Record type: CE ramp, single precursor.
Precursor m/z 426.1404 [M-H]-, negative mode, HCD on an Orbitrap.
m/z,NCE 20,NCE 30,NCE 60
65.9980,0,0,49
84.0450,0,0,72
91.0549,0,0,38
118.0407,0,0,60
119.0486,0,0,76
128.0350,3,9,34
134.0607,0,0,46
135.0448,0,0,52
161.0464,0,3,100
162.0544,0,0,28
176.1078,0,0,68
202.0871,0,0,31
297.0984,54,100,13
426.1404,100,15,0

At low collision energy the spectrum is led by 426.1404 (C20H20N5O6-); at high energy, 161.0464 (C7H5N4O-) takes over.
FRAGMENTS: 202.0871 C12H12NO2-, 176.1078 C11H14NO-, 162.0544 C7H6N4O-, 161.0464 C7H5N4O-, 134.0607 C8H8NO-, 128.0350 C5H6NO3-, 119.0486 C6H5N3-, 118.0407 C6H4N3-
FORMULA: C20H21N5O6
SMILES: NC1=NC(=O)C2C(CCc3ccc(C(=O)NC(CCC(=O)O)C(=O)O)cc3)=CN=C2N1
NAME: Pemetrexed (disodium hemipenta
